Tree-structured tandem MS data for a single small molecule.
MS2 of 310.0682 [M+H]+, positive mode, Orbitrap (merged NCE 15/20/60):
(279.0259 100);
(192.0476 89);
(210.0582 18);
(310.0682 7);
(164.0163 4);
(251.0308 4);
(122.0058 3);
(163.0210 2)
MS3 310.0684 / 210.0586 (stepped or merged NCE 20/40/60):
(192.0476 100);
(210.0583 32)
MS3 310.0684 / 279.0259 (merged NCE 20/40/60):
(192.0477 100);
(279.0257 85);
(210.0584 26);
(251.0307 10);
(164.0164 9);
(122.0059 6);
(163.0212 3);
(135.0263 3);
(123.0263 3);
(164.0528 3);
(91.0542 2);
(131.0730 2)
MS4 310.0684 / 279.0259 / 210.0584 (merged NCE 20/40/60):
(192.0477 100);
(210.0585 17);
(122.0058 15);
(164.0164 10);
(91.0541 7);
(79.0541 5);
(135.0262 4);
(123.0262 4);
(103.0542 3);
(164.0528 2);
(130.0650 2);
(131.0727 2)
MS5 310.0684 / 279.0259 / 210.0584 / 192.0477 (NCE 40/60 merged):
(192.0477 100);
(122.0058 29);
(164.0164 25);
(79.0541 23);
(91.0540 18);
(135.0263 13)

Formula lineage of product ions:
C13H16N3O2S2+, minus CH5N gives C12H11N2O2S2+
1. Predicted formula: C13H15N3O2S2
2. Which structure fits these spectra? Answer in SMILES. CNC(=O)CSc1nc2sc3c(c2c(=O)[nH]1)CCCC3
3. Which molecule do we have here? N-methyl-2-[(4-oxo-5,6,7,8-tetrahydro-3H-[1]benzothiolo[2,3-d]pyrimidin-2-yl)sulfanyl]acetamide
